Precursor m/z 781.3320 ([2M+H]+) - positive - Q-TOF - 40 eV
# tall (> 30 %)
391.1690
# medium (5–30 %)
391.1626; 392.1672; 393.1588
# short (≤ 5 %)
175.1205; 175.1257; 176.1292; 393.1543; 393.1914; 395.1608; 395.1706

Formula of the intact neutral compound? C20H26N2O4S. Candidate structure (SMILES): COc1cc(S(=O)(=O)N2CCN(Cc3ccccc3)CC2)c(OC)cc1C.
